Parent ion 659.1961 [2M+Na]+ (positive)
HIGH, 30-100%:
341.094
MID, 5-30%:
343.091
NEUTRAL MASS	318.1038
FORMULA	C16H18N2O3S
INSTRUMENT	Bruker timsTOF Pro 2
COLLISION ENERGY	20 eV
CCS	244.8
